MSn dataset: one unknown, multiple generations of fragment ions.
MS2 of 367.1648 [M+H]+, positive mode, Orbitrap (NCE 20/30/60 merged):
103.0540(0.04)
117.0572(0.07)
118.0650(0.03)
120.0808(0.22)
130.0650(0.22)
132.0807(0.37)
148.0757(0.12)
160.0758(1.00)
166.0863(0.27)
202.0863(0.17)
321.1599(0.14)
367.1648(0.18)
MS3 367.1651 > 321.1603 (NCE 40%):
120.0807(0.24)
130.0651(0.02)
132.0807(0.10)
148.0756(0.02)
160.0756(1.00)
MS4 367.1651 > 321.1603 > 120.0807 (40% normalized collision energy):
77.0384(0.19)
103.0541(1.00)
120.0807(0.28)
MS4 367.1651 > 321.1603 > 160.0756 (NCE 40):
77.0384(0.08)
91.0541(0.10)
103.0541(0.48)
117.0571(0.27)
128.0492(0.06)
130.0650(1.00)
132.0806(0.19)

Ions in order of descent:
C21H23N2O4+ -(CH2O2)-> C20H21N2O2+ -(C12H11NO2)-> C8H10N+
C21H23N2O4+ -(CH2O2)-> C20H21N2O2+ -(C10H11NO)-> C10H10NO+
{"formula": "C21H22N2O4", "smiles": "COc1cccc2ccn(CCC(=O)NC(Cc3ccccc3)C(=O)O)c12", "name": "EiM08-13459"}
